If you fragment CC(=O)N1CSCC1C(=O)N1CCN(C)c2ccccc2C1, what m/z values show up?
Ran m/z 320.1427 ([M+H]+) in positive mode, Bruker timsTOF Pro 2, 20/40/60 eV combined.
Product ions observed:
mid-size peaks (5–30 %):
146.096 [C10H12N+],201.070,134.097 [C9H12N+]
big peaks (> 30 %):
88.022 [C3H6NS+],320.144 [C16H22N3O2S+],163.124 [C10H15N2+],158.028 [C6H8NO2S+],130.033 [C5H8NOS+]
Ion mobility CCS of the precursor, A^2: 168.6
